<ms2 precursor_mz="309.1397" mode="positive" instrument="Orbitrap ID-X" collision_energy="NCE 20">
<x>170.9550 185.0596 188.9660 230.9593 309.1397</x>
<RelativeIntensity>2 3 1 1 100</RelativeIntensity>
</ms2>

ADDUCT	[M+H-2H2O]+
NEUTRAL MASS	344.1525
FORMULA	C22H20N2O2
